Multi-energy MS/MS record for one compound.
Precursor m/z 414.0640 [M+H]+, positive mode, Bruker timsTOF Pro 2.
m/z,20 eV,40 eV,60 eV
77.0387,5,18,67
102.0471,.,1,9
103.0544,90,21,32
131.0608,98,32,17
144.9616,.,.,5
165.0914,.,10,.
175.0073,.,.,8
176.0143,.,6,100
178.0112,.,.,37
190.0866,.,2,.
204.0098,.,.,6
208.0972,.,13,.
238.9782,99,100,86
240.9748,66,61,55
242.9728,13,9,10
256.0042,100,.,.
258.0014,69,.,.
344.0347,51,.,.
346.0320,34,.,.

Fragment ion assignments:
344.0347 C17H12Cl2N3O+, 256.0042 C10H8Cl2N3O+, 238.9782 C10H5Cl2N2O+, 77.0387 C6H5+
What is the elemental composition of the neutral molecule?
C18H13Cl2N7O
Translate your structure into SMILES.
O=C(NC(c1ccccc1)c1nn[nH]n1)c1ccn(-c2ccc(Cl)cc2Cl)n1
